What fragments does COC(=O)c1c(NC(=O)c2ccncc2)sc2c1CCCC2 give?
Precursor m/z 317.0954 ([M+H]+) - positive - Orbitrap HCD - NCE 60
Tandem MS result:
{285.0689[100], 257.0374[68], 79.0412[15], 149.0339[12], 257.0727[9], 229.0429[9], 256.0419[7], 80.0490[6]}
